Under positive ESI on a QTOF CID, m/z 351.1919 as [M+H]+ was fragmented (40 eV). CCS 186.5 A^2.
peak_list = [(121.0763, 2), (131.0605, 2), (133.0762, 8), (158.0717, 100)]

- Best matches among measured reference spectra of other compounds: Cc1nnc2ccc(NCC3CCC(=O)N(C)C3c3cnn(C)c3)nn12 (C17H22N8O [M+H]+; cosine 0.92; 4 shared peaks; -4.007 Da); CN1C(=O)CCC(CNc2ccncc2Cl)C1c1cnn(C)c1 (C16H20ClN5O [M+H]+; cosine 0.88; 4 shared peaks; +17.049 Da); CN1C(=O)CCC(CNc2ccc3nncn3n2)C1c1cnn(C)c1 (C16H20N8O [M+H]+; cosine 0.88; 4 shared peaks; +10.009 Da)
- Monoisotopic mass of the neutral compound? 350.1855
- Formulas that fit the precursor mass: C19H30N2S2 (-1.2 ppm), C19H22N6O (-2.5 ppm), C18H26F4O2 (-6.5 ppm), C18H27ClN4O (-7.8 ppm); 43 CHNOPSFCl formulas within 10 ppm
- Based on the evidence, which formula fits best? C19H22N6O
- Precursor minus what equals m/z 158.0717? C10H15N3O
- Structure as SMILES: CN1C(=O)CCC(CNc2ccnc3ccncc23)C1c1cnn(C)c1
